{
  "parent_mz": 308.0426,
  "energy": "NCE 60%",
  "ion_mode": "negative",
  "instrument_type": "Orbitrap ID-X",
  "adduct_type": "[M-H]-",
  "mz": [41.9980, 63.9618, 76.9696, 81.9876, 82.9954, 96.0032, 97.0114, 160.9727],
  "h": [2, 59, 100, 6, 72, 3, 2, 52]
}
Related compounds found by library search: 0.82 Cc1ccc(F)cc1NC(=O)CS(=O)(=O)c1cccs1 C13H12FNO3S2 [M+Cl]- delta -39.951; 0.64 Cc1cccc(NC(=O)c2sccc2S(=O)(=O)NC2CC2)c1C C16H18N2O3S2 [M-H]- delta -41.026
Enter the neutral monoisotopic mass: 309.0493
Predicted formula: C14H15NO3S2
Q: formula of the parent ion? C14H14NO3S2-
Q: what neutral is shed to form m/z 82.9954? C10H11NO3S
Identify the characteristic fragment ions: 41.9980 = cyanate
What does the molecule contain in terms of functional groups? amide; sulfone; benzene ring; thiophene
Putative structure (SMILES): O=C(CS(=O)(=O)c1cccs1)NCCc1ccccc1
